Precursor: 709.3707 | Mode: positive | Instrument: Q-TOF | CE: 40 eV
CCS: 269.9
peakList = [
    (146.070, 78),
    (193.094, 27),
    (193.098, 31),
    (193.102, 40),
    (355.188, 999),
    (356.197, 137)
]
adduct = [2M+H]+
neutral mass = 354.1804
formula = C18H22N6O2
groups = amide; pyridine; pyrazole
name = 5-methyl-1-(oxan-4-yl)-N-(1-{[1,2,4]triazolo[4,3-a]pyridin-3-yl}ethyl)-1H-pyrazole-4-carboxamide
smiles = Cc1c(C(=O)NC(C)c2nnc3ccccn23)cnn1C1CCOCC1
